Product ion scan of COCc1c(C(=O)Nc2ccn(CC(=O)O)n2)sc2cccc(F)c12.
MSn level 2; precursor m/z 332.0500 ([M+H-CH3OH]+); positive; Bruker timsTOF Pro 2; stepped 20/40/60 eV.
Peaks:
strong (>30%): 286.0446 332.0499
medium (5-30%): 107.0497 122.0356 152.0465 164.0098 165.0174 180.0404 189.0173 206.0075 214.0126 229.0238 232.0228 258.0489 304.0548
CCS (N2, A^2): 166.8
